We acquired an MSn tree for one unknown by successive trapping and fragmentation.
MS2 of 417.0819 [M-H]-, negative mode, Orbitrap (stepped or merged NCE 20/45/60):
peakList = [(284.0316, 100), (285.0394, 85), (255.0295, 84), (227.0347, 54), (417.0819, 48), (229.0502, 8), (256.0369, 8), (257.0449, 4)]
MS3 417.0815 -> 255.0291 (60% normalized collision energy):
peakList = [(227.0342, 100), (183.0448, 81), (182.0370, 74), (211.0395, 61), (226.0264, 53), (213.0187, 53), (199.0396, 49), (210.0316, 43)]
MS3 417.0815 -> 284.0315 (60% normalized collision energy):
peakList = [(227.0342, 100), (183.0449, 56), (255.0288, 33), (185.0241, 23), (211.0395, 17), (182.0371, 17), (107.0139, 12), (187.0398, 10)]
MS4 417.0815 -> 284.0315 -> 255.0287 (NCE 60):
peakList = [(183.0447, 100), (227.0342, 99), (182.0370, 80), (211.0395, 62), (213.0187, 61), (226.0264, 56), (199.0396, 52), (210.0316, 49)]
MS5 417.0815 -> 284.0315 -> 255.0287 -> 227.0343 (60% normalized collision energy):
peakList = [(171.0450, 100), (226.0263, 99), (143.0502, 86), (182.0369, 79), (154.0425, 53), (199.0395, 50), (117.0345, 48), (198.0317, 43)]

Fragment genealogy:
C20H17O10- -(C6H10O5)-> C14H7O5-
C20H17O10- -(C5H9O4)-> C15H8O6- -(CHO)-> C14H7O5- -(CO)-> C13H7O4-
Formula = C20H18O10
Smiles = O=c1c(OC2OC(CO)C(O)C2O)c(-c2ccc(O)cc2)oc2cc(O)cc(O)c12
Name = Juglanin
